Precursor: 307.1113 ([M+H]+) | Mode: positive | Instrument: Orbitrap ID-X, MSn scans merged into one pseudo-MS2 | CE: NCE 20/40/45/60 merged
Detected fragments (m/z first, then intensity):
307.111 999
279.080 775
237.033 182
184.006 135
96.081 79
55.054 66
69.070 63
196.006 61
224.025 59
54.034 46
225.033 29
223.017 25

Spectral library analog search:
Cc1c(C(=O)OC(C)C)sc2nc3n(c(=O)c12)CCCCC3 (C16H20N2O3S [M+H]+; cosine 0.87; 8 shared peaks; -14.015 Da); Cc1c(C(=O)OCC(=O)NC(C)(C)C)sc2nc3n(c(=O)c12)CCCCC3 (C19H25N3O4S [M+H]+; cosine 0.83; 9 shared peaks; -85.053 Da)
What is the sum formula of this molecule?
C15H18N2O3S
Identify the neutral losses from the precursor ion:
C2H4 (ethylene) to 279.080
Tentative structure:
CCOC(=O)c1sc2nc3n(c(=O)c2c1C)CCCCC3
